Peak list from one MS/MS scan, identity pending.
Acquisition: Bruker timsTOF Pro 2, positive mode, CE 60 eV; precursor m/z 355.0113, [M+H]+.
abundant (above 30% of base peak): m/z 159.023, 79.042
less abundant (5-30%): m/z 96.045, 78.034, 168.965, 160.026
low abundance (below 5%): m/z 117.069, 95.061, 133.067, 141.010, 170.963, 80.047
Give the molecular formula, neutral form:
C14H15BrN2O2S
Compound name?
N-[2-(4-bromophenyl)propan-2-yl]pyridine-3-sulfonamide
Structural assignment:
CC(C)(NS(=O)(=O)c1cccnc1)c1ccc(Br)cc1
